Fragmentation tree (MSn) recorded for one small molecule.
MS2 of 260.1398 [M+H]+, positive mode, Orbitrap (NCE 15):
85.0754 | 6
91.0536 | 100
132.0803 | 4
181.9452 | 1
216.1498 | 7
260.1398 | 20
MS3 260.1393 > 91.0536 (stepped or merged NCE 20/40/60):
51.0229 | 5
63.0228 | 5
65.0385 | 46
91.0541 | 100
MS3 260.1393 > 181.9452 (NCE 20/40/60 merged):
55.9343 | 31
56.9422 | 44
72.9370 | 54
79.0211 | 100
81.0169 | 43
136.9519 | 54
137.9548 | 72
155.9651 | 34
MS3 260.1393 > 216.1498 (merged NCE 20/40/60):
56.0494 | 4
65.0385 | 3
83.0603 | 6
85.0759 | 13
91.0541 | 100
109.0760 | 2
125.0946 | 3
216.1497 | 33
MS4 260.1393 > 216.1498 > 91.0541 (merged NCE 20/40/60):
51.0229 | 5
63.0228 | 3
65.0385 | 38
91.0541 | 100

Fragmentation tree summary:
C14H18N3O2+ -(C7H11N3O2)-> C7H7+
C14H18N3O2+ -(CO2)-> C13H18N3+ -(C6H11N3)-> C7H7+
FORMULA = C14H17N3O2
SMILES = N#CCC1CNCCN1C(=O)OCc1ccccc1
